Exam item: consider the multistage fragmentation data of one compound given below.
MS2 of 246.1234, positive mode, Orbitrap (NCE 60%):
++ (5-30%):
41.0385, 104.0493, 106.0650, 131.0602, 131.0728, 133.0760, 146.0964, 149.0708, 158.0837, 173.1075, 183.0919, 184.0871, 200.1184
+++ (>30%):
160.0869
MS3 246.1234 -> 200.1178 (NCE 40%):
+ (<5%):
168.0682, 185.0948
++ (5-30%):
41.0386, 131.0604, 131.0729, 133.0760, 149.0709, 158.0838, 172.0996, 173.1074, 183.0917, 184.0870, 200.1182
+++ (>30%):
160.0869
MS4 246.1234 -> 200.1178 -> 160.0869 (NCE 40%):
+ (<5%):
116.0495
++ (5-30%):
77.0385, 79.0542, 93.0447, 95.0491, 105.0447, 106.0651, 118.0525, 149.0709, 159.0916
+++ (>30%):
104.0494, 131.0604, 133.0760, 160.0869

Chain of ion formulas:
C13H16N3O2+ -(CH2O2)-> C12H14N3+ -(C3H4)-> C9H10N3+
- Anyone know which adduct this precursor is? [M+H]+
- What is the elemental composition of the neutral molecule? C13H15N3O2
- Report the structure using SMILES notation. n1c(C)cc(C)c2c(C3CC3)nn(CC(=O)O)c12
